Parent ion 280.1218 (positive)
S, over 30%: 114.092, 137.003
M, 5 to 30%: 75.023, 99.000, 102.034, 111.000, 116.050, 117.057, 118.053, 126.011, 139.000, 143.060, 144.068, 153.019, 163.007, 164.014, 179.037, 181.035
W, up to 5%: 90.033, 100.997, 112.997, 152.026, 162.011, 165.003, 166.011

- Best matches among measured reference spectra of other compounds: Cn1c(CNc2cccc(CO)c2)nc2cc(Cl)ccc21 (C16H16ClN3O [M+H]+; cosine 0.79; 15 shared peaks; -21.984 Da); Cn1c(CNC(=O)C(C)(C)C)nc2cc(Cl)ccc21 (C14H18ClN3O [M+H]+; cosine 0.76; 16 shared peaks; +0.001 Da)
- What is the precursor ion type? [M+H]+
- Neutral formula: C14H18ClN3O
- Key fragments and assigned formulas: 179.037 C9H8ClN2+, 163.007 C8H4ClN2+, 162.011 C9H5ClN+, 144.068 C9H8N2+, 143.060 C9H7N2+, 116.050 C8H6N+, 114.092 C6H12NO+
- What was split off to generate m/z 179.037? C5H11NO
- Putative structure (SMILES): CC1COCCN1Cc1nc2cc(Cl)ccc2n1C
- Instrument: Bruker timsTOF Pro 2
- Energy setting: 60 eV
- CCS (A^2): 165.8
